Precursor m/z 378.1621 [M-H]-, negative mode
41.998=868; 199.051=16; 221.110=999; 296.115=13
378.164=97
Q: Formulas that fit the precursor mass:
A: C22H22FN3O2 (-0.6 ppm), C13H24F2N7O2P (-0.9 ppm), C13H28ClF2N3O5 (+2.2 ppm), C17H25N5O3S (+4.1 ppm); 37 CHNOPSFCl formulas within 5 ppm
Q: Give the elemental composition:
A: C22H22FN3O2
Q: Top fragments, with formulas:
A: 221.110 C12H14FN2O-, 41.998 CNO-
Q: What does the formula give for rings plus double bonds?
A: 13
Q: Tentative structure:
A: O=C(NCc1c[nH]c(=O)c2ccccc12)N1CCCCC1c1ccc(F)cc1
Q: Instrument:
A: Orbitrap ID-X
Q: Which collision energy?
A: stepped or merged NCE 20/30/60
